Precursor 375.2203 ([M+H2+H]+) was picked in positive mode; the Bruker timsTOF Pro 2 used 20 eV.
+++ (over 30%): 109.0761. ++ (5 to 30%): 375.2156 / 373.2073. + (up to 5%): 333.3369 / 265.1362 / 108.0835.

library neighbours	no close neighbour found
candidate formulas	C20H28N4OS (-2.7 ppm), C18H33N2O2PS (-7.2 ppm), C13H30F2N6S2 (+8.7 ppm); 62 CHNOPSFCl formulas within 10 ppm
formula	C20H28N4OS
rdbe	9
smiles	CC(=O)N(Cc1ccsc1)C1CC12CCN(Cc1cn(C)nc1C)CC2
